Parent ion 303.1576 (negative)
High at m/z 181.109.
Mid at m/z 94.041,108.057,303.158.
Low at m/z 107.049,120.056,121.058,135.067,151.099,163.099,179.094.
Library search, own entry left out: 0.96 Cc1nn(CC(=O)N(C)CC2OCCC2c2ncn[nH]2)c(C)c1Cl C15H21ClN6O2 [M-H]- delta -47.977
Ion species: [M-H]-
What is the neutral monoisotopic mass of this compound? 304.1648
Formula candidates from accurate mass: C14H20N6O2 (+0.3 ppm), C11H24ClF3N4 (+2.4 ppm), C8H22F2N6O4 (-7.2 ppm), C16H26F2OS (-7.8 ppm), C12H19F3N6 (+8.4 ppm); 23 CHNOPSFCl formulas within 10 ppm
Neutral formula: C14H20N6O2
Parent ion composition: C14H19N6O2-
What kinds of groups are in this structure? amide, pyrazole
Canonical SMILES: Cc1ccnn1CC(=O)N(C)CC1OCCC1c1ncn[nH]1
MS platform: Bruker timsTOF Pro 2
Energy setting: stepped 20/40/60 eV
CCS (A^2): 171.2
